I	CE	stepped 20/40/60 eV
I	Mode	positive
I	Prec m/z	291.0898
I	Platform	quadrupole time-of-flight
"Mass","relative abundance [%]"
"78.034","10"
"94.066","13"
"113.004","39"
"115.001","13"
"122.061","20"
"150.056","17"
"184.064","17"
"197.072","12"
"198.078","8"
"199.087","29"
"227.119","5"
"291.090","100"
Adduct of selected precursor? [M+H]+
So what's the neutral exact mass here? 290.0822
Proposed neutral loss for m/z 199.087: C3H5ClO
Empirical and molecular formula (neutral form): C15H15ClN2O2
Double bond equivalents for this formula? 9
2D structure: CCOc1ccccc1N(C)C(=O)c1ccncc1Cl
